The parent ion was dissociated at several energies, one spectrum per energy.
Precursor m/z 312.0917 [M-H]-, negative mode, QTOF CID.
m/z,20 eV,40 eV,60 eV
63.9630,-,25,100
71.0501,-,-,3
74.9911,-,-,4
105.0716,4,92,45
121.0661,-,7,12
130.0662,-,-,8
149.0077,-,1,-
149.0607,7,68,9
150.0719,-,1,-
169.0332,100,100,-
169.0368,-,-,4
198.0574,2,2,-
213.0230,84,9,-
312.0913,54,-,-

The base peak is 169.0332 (C8H9O2S-) when the collision energy is low and 63.9630 (O2S-) when it is high.
Q: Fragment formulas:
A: 213.0230 C9H9O4S-; 169.0332 C8H9O2S-; 149.0607 C9H9O2-; 121.0661 C8H9O-; 105.0716 C8H9-; 63.9630 O2S-
Q: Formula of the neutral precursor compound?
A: C14H19NO5S
Q: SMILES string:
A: CCC1(O)CN(S(=O)(=O)c2cc(C(=O)O)c(C)cc2C)C1
